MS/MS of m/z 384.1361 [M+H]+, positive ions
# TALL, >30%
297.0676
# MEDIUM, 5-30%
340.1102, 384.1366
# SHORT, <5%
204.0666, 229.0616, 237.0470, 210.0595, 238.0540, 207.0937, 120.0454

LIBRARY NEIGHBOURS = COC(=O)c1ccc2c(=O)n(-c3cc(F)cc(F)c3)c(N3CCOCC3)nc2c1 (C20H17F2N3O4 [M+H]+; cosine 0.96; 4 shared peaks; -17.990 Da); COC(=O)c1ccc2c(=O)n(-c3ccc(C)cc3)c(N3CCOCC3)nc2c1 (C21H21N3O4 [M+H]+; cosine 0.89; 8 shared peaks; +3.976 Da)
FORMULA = C20H18FN3O4
NEUTRAL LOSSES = C4H9NO (morpholine) to 297.0676
GROUPS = ester; methoxy; benzene ring; morpholine; pyrimidine; aryl fluoride
SMILES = COC(=O)c1ccc2c(=O)n(-c3cccc(F)c3)c(N3CCOCC3)nc2c1
NAME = methyl 3-(3-fluorophenyl)-2-(morpholin-4-yl)-4-oxo-3,4-dihydroquinazoline-7-carboxylate
INSTRUMENT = Bruker timsTOF Pro 2
COLLISION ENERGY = 40 eV
CCS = 190.5
